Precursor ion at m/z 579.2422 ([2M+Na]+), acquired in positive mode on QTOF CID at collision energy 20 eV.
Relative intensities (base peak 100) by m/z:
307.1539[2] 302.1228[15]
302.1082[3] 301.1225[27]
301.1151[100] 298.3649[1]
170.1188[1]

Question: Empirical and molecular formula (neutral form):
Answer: C14H18N2O4
Question: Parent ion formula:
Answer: C28H36N4NaO8+
Question: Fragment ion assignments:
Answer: 301.1151 C14H18N2NaO4+
Question: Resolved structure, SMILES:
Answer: CC(C)Oc1cccnc1C(=O)N1CCC(C(=O)O)C1
Question: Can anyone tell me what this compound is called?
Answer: 1-[3-(propan-2-yloxy)pyridine-2-carbonyl]pyrrolidine-3-carboxylic acid
